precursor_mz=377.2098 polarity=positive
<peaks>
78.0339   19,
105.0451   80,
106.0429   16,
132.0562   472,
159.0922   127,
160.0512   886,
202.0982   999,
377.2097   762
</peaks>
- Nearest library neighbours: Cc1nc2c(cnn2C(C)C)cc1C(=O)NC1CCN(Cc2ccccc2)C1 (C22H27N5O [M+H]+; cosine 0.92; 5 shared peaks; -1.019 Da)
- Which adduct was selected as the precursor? [M+H]+
- Formulas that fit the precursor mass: C17H32N2O5S (-1.8 ppm), C21H24N6O (+3.6 ppm), C10H26F2N8O5 (+8.2 ppm); 59 CHNOPSFCl formulas within 10 ppm
- Based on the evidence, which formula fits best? C21H24N6O
- Which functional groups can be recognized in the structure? amide, benzene ring, pyridine, imidazole, pyrazole
- Best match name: N-[3-(1H-1,3-benzodiazol-2-yl)propyl]-6-methyl-1-(propan-2-yl)-1H-pyrazolo[3,4-b]pyridine-5-carboxamide
- Propose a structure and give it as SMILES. c1(CCCNC(=O)c2cc3cnn(C(C)C)c3nc2C)nc2ccccc2[nH]1
- Which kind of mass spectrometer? Bruker timsTOF Pro 2
- Collision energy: stepped 20/40/60 eV
- Collision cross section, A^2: 204.0
